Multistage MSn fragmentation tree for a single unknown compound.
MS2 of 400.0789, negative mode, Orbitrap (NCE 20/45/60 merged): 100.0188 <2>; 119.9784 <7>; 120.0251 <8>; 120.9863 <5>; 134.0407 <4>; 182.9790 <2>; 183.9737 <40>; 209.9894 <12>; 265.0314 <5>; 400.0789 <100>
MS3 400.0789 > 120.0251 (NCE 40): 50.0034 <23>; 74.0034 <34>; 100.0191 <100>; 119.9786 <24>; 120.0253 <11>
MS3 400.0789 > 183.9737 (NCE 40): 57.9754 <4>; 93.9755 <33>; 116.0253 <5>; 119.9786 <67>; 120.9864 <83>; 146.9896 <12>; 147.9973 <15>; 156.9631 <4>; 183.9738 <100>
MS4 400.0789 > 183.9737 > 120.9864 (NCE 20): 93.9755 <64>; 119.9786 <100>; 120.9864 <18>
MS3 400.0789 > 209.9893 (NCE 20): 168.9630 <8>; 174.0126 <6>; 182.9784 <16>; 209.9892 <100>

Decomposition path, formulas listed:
C19H16ClFN5S- -(C12H13ClN4S)-> C7H3FN-
C19H16ClFN5S- -(C13H13FN2)-> C6H3ClN3S-
C19H16ClFN5S- -(C11H11FN2)-> C8H5ClN3S-
adduct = [M-H]-
formula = C19H17ClFN5S
class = Organoheterocyclic compounds > Piperidines > Benzylpiperidines
smiles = N#Cc1cc(CN2CCC(Nc3ncnc4sc(Cl)cc34)CC2)ccc1F
